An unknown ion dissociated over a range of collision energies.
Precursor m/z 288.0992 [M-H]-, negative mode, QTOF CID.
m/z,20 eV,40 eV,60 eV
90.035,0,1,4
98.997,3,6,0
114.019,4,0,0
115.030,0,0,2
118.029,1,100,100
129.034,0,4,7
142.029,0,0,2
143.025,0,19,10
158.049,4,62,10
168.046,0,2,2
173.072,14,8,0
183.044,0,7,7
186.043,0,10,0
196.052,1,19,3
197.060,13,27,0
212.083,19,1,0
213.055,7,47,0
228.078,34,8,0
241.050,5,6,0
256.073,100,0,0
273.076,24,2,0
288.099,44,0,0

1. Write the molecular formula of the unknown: C14H15N3O4
2. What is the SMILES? c1(-c2cc(C(=O)NCC(=O)OC)[nH]n2)ccc(OC)cc1
3. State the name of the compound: methyl 2-{[3-(4-methoxyphenyl)-1H-pyrazol-5-yl]formamido}acetate
